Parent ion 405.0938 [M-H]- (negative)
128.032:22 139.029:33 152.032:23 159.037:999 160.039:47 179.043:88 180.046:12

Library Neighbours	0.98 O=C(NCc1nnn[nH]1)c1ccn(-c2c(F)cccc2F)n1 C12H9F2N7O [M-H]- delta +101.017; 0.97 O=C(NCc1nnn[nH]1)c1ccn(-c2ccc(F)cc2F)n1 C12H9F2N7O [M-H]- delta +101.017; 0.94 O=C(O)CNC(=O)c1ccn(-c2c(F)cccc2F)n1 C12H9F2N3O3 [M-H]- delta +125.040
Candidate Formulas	C13H22Cl2F6N2O (-0.6 ppm), C19H17ClF2N4O2 (+0.7 ppm), C19H22N2O4S2 (-2.5 ppm), C17H25ClFN2O2PS (-8.9 ppm), C12H20Cl2N10S (+10.0 ppm); 215 CHNOPSFCl formulas within 10 ppm
Formula	C19H17ClF2N4O2
Smiles	O=C(NCCO)c1ccc(NCc2ccn(-c3ccc(F)cc3F)n2)cc1Cl
Instrument	Bruker timsTOF Pro 2
Collision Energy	40 eV
Ccs	203.0
